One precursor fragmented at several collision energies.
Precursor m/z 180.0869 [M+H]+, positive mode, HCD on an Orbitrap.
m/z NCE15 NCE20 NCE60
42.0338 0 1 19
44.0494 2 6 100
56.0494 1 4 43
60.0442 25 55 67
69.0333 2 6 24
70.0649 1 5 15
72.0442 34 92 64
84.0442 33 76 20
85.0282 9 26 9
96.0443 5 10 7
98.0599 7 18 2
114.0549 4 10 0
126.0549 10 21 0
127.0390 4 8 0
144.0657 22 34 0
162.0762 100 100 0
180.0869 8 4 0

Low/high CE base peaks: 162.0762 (C6H12NO4+) / 44.0494 (C2H6N+).
1. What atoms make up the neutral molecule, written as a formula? C6H13NO5
2. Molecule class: Organic oxygen compounds > Organooxygen compounds > Carbohydrates and carbohydrate conjugates
3. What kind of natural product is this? Carbohydrates; Aminosugars and aminoglycosides
4. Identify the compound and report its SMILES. NC(C=O)C(O)C(O)C(O)CO
